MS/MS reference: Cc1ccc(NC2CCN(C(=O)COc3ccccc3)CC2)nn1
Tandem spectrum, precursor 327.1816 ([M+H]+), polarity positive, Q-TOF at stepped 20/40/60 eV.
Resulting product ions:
Short, ≤ 5 %: 190.124
Medium, 5–30 %: 77.039, 79.054, 82.065, 107.049, 110.072, 148.087
Tall, > 30 %: 327.182
CCS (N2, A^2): 171.9
